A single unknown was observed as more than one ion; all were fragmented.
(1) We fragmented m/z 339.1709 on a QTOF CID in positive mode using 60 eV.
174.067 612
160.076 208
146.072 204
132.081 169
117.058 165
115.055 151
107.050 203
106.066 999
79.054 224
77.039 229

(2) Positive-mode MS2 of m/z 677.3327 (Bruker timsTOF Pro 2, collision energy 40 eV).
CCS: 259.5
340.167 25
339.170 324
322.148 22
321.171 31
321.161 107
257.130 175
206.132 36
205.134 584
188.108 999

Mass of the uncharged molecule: 338.1636 from 339.1709 as [M+H]+; 338.1627 from 677.3327 as [2M+H]+.
1. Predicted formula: C20H22N2O3
2. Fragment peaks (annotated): from the [2M+H]+ precursor, 339.170 C20H23N2O3+, 321.161 C20H21N2O2+, 257.130 C15H17N2O2+, 205.134 C12H17N2O+, 188.108 C12H14NO+
3. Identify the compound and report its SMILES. O=C(Cc1ccccc1O)NCc1cccc(NC(=O)C2CCC2)c1
